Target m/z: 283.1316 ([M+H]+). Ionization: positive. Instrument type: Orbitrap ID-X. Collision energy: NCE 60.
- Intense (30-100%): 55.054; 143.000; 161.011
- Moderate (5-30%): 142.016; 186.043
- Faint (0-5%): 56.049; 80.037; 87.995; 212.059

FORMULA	C13H19ClN4O
FRAGMENTS	186.043 C7H9ClN3O+, 143.000 C5H4ClN2O+, 142.016 C5H5ClN3+, 80.037 C4H4N2+, 55.054 C4H7+
